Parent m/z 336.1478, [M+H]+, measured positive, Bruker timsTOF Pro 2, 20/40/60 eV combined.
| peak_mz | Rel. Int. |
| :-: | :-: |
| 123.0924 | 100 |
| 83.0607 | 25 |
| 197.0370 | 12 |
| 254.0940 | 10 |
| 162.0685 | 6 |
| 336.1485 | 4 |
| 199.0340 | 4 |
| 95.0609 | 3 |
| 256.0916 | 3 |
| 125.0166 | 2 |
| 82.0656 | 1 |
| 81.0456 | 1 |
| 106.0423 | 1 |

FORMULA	C17H22ClN3O2
SMILES	CCC(NCCc1cc(Cl)c2c(c1)OCCO2)c1nccn1C
